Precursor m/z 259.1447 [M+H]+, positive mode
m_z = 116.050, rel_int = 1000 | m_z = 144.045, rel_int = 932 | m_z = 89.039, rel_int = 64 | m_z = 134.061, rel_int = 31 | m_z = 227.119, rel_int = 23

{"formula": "C15H18N2O2", "smiles": "[nH]1ccc2cccc(C(=O)N3CCCC3COC)c12", "name": "7-[2-(methoxymethyl)pyrrolidine-1-carbonyl]-1H-indole", "instrument": "Bruker timsTOF Pro 2", "collision_energy": "40 eV", "ccs": "158.2"}
